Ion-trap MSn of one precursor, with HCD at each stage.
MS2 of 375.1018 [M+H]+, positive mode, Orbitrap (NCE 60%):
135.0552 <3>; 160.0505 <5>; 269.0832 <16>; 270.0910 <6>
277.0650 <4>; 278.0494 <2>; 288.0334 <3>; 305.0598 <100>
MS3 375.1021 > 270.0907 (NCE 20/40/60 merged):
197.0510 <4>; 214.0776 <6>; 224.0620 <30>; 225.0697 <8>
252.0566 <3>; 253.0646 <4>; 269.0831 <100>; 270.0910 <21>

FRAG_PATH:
C18H17ClFN4O2+ -(C4H6ClO)-> C14H11FN4O+
State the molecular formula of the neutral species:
C18H16ClFN4O2
Which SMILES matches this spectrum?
Nc1cc2c(Nc3ccc(F)c(Cl)c3)ncnc2cc1OC1CCOC1
